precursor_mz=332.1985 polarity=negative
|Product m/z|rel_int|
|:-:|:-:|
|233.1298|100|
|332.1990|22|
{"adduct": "[M-H]-", "candidate_formulas": "C18H27N3O3 (+1.6 ppm), C16H32NO4P (-3.4 ppm), C16H24FN7 (-5.8 ppm); 18 CHNOPSFCl formulas within 10 ppm", "formula": "C18H27N3O3", "fragments": "233.1298 C13H17N2O2-", "groups": "amide; phenol; urea; benzene ring; piperidine", "smiles": "Cc1cccc(C(=O)NC2CCN(C(=O)NC(C)(C)C)CC2)c1O", "instrument": "Bruker timsTOF Pro 2", "collision_energy": "20 eV", "ccs": "187.1"}
